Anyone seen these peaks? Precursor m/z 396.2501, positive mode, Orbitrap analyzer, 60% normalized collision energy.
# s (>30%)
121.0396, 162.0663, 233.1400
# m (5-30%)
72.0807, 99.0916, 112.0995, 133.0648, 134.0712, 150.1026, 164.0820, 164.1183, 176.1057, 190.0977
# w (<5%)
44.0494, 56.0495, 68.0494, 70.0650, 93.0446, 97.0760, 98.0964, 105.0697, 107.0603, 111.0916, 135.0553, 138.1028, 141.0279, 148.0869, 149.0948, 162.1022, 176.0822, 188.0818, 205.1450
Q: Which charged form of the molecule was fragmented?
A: [M+H]+
Q: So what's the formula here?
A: C21H29N7O
Q: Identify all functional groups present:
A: amide, tertiary amine, aniline nitrogen, pyridine, piperazine, pyrimidine
Q: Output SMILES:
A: CCN1CCN(c2ncc(C(=O)N3CCN(c4ccccn4)CC3)c(C)n2)CC1
